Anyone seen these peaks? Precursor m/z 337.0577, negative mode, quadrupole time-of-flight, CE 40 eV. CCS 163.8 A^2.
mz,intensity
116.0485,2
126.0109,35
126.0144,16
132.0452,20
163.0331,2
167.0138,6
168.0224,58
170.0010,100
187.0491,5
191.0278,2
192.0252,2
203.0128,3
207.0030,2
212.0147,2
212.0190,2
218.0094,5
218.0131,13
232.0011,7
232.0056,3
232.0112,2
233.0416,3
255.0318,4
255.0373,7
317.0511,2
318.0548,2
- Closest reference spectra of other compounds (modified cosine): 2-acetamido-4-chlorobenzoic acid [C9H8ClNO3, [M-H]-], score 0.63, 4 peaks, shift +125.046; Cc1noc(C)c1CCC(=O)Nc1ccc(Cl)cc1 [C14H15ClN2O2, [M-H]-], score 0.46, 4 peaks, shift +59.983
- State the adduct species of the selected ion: [M-H]-
- Possible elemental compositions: C8H11F5N4O5 (0.0 ppm), C13H14ClF3N2O3 (+1.4 ppm), C22H8F2N2 (-1.7 ppm), C16H16ClFN2OS (-1.8 ppm), C9H12F6N4OS (+4.1 ppm); 108 CHNOPSFCl formulas within 10 ppm
- Empirical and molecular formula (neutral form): C13H14ClF3N2O3
- Give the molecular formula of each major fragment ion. 255.0373 C11H6F3N2O2-; 255.0318 C11H9ClFN2O2-; 168.0224 C8H7ClNO-; 132.0452 C8H6NO-; 126.0109 C6H5ClN-
- Fragment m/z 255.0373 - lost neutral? C2H7ClO
- Proposed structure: CC(=O)Nc1ccc(Cl)c(C(=O)N(CCO)CC(F)(F)F)c1
- Name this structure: 2-chloro-5-acetamido-N-(2-hydroxyethyl)-N-(2,2,2-trifluoroethyl)benzamide
